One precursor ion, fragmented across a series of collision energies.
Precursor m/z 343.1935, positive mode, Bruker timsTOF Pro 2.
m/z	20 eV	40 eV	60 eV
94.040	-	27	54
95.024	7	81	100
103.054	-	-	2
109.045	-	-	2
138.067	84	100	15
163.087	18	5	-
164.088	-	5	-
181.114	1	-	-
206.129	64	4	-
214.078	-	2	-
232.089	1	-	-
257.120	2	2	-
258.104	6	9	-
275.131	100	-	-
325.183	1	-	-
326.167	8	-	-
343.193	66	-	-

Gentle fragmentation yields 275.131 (C14H16FN4O+) as the main ion, while stronger fragmentation makes 95.024 (C4H3N2O+) the main ion.
Adduct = [M+H]+
Formula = C19H23FN4O
Smiles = O=C(c1ccnn1C1CCCC1)N1CCNCC1c1cccc(F)c1
Name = 1-(1-cyclopentyl-1H-pyrazole-5-carbonyl)-2-(3-fluorophenyl)piperazine
